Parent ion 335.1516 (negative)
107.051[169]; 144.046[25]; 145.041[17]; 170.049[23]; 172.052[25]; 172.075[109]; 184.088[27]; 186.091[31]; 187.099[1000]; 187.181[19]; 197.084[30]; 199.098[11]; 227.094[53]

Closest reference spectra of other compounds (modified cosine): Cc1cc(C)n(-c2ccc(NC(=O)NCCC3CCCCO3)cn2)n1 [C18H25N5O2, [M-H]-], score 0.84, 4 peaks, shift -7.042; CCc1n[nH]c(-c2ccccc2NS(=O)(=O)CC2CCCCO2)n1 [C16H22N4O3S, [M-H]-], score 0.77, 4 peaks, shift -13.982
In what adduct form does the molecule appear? [M-H]-
Formula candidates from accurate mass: C11H22ClFN8O (-0.1 ppm), C19H20N4O2 (+0.7 ppm), C19H28OS2 (+2.1 ppm), C12H25FN6S2 (+6.7 ppm), C14H26FN2O4P (-7.6 ppm); 44 CHNOPSFCl formulas within 10 ppm
Assigned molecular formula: C19H20N4O2
Predicted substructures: amide, benzene ring
Enter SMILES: CCc1n[nH]c(-c2ccccc2NC(=O)COc2ccc(C)cc2)n1
Name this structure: N-[2-(3-ethyl-1H-1,2,4-triazol-5-yl)phenyl]-2-(4-methylphenoxy)acetamide
Which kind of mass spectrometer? Bruker timsTOF Pro 2
Energy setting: 40 eV
Collision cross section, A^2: 185.6
